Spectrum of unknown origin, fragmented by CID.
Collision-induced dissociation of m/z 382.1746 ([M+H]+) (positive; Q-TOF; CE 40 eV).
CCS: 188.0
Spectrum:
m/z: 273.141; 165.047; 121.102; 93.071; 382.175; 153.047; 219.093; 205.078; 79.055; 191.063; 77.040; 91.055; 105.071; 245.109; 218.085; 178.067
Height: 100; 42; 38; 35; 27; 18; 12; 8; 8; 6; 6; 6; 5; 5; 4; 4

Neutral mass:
381.1664
Best-matching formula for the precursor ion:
C19H23F3N3O2+
Peak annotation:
219.093 C12H12FN2O+; 218.085 C12H11FN2O+; 77.040 C3H6FO+
Top-ranked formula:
C19H22F3N3O2
Anyone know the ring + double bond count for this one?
9
Give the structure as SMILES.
CC(F)(F)C(=O)NC1C2CCCN(c3nc4c(F)cccc4o3)C2C1(C)C
